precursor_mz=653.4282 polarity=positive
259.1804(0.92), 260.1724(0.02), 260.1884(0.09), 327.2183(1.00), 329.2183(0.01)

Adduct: [2M+H]+
Formula: C19H26N4O
Fragments: 327.2183 C19H27N4O+, 259.1804 C16H23N2O+
Rdbe: 9
Smiles: O=C(CCCn1ccnc1)Nc1cccc(N2CCCCCC2)c1
Name: N-[3-(azepan-1-yl)phenyl]-4-(1H-imidazol-1-yl)butanamide
Instrument: Bruker timsTOF Pro 2
Collision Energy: 20/40/60 eV combined
Ccs: 250.9
